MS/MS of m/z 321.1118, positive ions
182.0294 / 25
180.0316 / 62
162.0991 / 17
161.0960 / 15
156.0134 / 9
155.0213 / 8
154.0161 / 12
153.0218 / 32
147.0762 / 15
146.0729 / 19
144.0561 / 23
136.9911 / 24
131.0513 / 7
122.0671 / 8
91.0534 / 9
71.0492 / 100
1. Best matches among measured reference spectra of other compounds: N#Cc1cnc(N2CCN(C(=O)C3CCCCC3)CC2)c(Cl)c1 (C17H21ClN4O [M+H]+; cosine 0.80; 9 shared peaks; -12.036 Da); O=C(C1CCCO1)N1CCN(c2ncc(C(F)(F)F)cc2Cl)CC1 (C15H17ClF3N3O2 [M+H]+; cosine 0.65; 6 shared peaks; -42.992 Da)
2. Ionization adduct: [M+H]+
3. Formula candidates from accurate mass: C15H17ClN4O2 (+1.6 ppm), C10H22F2N2O3S2 (+1.7 ppm), C14H17N4O3P (+2.2 ppm), C12H23ClF2O3S (+6.5 ppm), C8H11F3N10O (-7.5 ppm); 69 CHNOPSFCl formulas within 10 ppm
4. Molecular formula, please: C15H17ClN4O2
5. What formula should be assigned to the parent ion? C15H18ClN4O2+
6. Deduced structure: N#Cc1cnc(N2CCN(C(=O)C3CCCO3)CC2)c(Cl)c1
7. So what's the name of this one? 5-chloro-6-[4-(oxolane-2-carbonyl)piperazin-1-yl]pyridine-3-carbonitrile
8. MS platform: Bruker timsTOF Pro 2
9. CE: 60 eV
10. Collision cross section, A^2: 176.0
